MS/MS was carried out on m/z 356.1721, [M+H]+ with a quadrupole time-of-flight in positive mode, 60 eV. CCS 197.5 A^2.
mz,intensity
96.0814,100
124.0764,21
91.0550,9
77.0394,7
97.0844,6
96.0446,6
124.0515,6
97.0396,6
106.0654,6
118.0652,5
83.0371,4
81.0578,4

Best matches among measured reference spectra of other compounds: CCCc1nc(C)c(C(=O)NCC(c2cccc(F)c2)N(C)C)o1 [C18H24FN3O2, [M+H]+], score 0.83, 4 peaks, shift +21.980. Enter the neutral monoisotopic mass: 355.1644. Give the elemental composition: C18H21N5O3. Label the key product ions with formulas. 124.0764 C7H10NO+, 96.0814 C6H10N+, 96.0446 C5H6NO+, 91.0550 C7H7+, 77.0394 C6H5+. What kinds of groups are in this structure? amide, lactam, benzene ring. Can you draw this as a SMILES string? Cc1ccc(N2N=C(C(=O)NC3CC(=O)N(C4CC4)C3)NCC2=O)cc1.
